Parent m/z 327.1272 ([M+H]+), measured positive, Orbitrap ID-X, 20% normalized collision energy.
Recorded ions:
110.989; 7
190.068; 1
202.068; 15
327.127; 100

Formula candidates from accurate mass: C16H20ClFN2O2 (+0.6 ppm), C17H18N4OS (-0.6 ppm), C15H20FN2O3P (+1.1 ppm), C18H19N2O2P (+4.6 ppm), C12H13F3N8 (-4.9 ppm); 26 CHNOPSFCl formulas within 5 ppm
MolecularFormula: C17H18N4OS
Which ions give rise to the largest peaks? 110.989 C5H3OS+
Tentative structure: CCn1c(C2CCN(C(=O)c3ccsc3)C2)nc2cccnc21
What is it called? 3-{3-ETHYL-3H-IMIDAZO[4,5-B]PYRIDIN-2-YL}-1-(THIOPHENE-3-CARBONYL)PYRROLIDINE
